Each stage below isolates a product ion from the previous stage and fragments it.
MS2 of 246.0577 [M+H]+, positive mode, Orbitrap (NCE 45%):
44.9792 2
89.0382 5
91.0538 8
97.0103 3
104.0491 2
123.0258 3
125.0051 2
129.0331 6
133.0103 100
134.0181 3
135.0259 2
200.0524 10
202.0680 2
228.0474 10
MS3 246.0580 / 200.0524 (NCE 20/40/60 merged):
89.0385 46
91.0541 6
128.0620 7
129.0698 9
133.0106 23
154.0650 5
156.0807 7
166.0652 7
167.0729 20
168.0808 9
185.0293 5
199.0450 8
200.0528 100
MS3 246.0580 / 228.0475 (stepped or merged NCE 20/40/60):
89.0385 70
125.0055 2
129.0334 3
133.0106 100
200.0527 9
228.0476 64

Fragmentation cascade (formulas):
C13H12NO2S+, minus CH2O2 gives C12H10NS+
C13H12NO2S+, minus H2O gives C13H10NOS+
{"formula": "C13H11NO2S", "smiles": "C1(c2nc(-c3ccccc3)c(C(=O)O)s2)CC1"}
